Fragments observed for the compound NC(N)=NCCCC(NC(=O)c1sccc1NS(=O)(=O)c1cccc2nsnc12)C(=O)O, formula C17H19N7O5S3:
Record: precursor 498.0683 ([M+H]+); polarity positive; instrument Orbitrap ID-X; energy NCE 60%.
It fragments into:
44.0495 14 C2H6N+
59.0477 22 CH5N3+
60.0556 31 CH6N3+
70.0650 92 C4H8N+
86.0712 15 C3H8N3+
87.0790 29 C3H9N3+
112.0869 16 C5H10N3+
116.0706 27 C5H10NO2+
130.0974 15 C5H12N3O+
158.0923 10 C6H12N3O2+
175.1191 16 C6H15N4O2+
259.9946 100
